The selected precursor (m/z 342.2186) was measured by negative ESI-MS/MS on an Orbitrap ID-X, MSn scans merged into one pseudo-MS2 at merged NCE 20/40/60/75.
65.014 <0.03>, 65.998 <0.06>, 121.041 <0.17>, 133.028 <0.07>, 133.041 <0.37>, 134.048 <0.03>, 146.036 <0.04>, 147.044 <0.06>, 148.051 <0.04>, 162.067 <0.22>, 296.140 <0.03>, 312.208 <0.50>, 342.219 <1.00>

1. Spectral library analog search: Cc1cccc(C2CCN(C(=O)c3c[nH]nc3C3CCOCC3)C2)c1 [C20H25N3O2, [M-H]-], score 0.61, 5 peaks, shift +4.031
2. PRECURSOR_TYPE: [M-H]-
3. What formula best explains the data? C20H29N3O2
4. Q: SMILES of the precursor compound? CN(CC12CC3CC(CC(C3)C1)C2)C(=O)c1cn[nH]c1C1CCOC1
